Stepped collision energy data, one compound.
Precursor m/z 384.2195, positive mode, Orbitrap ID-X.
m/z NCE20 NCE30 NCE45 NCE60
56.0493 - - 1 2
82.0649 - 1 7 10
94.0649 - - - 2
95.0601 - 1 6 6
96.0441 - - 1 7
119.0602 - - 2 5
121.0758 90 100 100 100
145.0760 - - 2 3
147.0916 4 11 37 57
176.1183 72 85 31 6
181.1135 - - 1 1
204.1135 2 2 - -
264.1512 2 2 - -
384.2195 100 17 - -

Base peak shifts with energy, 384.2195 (C21H27FN5O+) first, then 121.0758 (C7H9N2+) at the top of the ramp.
adduct: [M+H]+
formula: C21H26FN5O
smiles: CN1CCCN(C(=O)CN2CCN(c3ccccn3)CC2)c2ccc(F)cc21
